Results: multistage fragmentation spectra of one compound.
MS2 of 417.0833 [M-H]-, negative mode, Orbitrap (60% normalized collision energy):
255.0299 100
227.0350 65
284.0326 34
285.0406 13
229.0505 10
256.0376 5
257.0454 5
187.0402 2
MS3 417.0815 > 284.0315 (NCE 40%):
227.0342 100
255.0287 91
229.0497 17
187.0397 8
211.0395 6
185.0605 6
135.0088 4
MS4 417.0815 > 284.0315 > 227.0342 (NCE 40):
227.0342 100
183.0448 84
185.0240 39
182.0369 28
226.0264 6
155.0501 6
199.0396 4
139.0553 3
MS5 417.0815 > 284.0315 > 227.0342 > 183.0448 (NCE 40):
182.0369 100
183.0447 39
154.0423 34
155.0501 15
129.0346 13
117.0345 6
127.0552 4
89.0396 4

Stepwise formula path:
C20H17O10- -(C5H9O4)-> C15H8O6-
formula: C20H18O10
np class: Shikimates and Phenylpropanoids / Flavonoids / Flavonols
smiles: c1(OC2OC(CO)C(O)C2O)c(-c2ccc(O)cc2)oc2cc(O)cc(O)c2c1=O
name: Juglanin
reported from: Rosa gallica, Polygonum aviculare, Phlebodium decumanum, Rosa rugosa, among others
